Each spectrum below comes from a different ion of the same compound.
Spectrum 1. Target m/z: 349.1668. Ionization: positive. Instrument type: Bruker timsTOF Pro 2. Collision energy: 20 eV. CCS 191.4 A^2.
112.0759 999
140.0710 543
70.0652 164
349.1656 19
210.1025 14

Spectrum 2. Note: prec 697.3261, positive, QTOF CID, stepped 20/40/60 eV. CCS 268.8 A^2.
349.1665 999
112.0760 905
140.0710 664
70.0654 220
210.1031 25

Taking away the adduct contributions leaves 348.1595 from 349.1668 as [M+H]+; 348.1594 from 697.3261 as [2M+H]+.
FORMULA	C20H20N4O2
FRAGMENTS	from the [2M+H]+ precursor, 349.1665 C20H21N4O2+; 140.0710 C7H10NO2+; 112.0760 C6H10NO+; 70.0654 C4H8N+
SMILES	CC(=O)N1CCCC1C(=O)Nc1ccc(-n2ncc3ccccc32)cc1
